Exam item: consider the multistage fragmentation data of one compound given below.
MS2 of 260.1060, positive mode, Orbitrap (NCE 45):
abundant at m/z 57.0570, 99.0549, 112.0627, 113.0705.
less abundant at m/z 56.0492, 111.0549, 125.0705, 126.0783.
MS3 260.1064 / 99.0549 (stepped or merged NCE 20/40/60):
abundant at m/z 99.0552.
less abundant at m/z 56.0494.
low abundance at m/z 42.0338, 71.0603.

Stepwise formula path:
C10H18N3O3S+, minus C6H11NO2S gives C4H7N2O+
Adduct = [M+H]+
Formula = C10H17N3O3S
Smiles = CN1CC2CN(S(=O)(=O)C3CC3)CCN2C1=O
